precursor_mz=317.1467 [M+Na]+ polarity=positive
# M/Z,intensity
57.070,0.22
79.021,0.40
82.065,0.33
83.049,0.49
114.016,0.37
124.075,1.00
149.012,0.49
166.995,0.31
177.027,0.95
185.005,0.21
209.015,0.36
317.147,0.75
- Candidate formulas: C13H24F2N2OS (-0.9 ppm), C15H22N2O4 (-1.6 ppm), C16H23FN2S (+3.0 ppm); 10 CHNOPSFCl formulas within 5 ppm
- Which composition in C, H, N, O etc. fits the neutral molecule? C15H22N2O4
- Inferred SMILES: CCOCC(=O)N1CC(OC)CC1COc1cccnc1
- MS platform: Orbitrap ID-X
- CE: 30% (normalized)
